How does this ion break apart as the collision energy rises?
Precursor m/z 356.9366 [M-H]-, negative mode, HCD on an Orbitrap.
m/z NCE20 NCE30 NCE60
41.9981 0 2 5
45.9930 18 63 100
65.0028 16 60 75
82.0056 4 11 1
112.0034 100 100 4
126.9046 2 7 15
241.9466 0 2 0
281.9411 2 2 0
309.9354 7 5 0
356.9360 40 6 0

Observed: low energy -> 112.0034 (C4H2NO3-) base peak; high energy -> 45.9930 (NO2-) base peak.
1. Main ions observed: 126.9046 I-; 112.0034 C4H2NO3-; 82.0056 C4H2O2-; 65.0028 C4HO-; 45.9930 NO2-
2. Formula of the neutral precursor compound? C11H7IN2O4
3. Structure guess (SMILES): O=C(Nc1ccc(I)cc1)c1ccc([N+](=O)[O-])o1
